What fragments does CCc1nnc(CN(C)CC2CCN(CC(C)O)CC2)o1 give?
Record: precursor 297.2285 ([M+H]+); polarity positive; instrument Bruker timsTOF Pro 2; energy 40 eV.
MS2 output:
156.139 [73], 154.123 [100], 136.112 [4], 98.097 [14],
96.081 [6], 79.054 [2]
Collision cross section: 167.0
